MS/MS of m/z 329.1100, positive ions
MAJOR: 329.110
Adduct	[M+H]+
Formula	C13H20N4O2S2
Precursor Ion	C13H21N4O2S2+
Instrument	Orbitrap ID-X
Collision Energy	NCE 20%
